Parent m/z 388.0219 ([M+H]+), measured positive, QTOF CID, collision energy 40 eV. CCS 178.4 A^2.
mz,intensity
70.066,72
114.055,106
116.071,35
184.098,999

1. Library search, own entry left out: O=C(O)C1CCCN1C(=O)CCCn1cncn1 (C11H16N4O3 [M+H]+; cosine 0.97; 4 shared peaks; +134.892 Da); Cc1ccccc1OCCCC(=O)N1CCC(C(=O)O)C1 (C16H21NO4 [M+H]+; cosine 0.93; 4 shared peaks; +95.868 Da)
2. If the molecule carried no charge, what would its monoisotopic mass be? 387.0140
3. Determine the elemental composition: C15H18BrNO4S
4. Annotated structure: C1CCC(C(=O)O)N1C(=O)CCCS(=O)c1ccc(Br)cc1
